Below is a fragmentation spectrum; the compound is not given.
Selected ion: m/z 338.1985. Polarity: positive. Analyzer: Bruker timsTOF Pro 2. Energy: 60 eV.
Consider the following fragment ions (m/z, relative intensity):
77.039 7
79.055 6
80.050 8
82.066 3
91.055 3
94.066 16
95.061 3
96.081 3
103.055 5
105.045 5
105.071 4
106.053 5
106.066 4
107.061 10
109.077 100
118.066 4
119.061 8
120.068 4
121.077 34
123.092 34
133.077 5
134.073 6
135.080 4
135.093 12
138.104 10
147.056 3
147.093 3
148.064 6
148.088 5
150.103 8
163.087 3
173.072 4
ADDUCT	[M+H]+
FORMULA	C19H23N5O
NAME	rac-5-[(3R,4S)-4-(1,5-dimethyl-1H-pyrazol-4-yl)pyrrolidin-3-yl]-3-(4-ethylphenyl)-1,2,4-oxadiazole
SMILES	CCc1ccc(-c2noc(C3CNCC3c3cnn(C)c3C)n2)cc1
